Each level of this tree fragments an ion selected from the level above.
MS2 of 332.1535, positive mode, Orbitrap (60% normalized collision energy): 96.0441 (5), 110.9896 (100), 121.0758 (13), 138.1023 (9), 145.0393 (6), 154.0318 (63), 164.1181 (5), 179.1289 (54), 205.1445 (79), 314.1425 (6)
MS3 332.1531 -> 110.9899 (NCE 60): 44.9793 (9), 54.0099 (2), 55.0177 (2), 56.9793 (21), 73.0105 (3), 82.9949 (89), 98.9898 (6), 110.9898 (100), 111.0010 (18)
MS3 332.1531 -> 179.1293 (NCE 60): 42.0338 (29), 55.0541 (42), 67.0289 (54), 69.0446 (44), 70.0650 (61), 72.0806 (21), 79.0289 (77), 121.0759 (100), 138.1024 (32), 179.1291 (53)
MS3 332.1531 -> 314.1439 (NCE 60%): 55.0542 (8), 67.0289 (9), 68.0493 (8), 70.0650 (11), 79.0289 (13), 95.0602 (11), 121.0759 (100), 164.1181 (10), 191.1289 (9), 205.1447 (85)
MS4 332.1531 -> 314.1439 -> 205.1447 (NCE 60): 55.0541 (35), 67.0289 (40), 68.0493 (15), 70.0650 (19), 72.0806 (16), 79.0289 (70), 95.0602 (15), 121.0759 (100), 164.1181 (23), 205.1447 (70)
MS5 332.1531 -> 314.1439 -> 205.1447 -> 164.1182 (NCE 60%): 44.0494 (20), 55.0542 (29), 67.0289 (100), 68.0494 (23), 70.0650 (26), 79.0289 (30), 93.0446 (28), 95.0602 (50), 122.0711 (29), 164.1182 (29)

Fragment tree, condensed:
C16H22N5OS+ -(C11H19N5)-> C5H3OS+
C16H22N5OS+ -(C7H7NOS)-> C9H15N4+
C16H22N5OS+ -(H2O)-> C16H20N5S+ -(C5H3NS)-> C11H17N4+ -(C2H3N)-> C9H14N3+
{"adduct": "[M+H]+", "formula": "C16H21N5OS", "smiles": "Cc1nc(NCCNC(=O)c2cccs2)cc(N2CCCC2)n1"}
